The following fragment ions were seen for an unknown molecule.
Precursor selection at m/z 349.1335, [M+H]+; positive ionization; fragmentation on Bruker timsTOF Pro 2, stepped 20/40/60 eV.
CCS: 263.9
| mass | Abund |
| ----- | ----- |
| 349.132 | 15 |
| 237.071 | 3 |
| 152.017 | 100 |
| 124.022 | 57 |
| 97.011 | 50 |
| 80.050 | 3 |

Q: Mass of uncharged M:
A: 348.1256
Q: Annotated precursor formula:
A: C16H21N4O3S+
Q: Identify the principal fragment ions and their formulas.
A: 152.017 C7H6NOS+, 124.022 C6H6NS+, 80.050 C5H6N+
Q: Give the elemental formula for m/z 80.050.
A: C5H6N+
Q: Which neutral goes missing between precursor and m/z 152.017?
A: C9H15N3O2
Q: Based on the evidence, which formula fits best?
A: C16H20N4O3S
Q: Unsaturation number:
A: 9
Q: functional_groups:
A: amide, morpholine, thiazole
Q: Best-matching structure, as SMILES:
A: CC(C)c1nnc(C2COCCN2C(=O)c2scnc2C2CC2)o1
